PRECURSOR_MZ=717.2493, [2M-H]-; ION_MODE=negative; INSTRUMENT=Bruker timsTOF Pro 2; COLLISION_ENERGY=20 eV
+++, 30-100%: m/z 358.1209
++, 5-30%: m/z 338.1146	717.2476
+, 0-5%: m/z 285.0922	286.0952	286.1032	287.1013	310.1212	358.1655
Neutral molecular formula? C18H18FN3O4. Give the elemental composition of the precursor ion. C36H35F2N6O8-. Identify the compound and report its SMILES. CC(Oc1ccc(NC(=O)C2CCc3ncncc3C2)cc1F)C(=O)O.
